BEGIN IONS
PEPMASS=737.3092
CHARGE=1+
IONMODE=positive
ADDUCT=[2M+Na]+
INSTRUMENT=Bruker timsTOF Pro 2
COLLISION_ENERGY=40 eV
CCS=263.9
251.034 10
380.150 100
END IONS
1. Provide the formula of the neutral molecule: C18H20FN5O2
2. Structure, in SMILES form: N#Cc1c(F)cccc1-n1ccc(NC(=O)N2CCC(CCO)CC2)n1
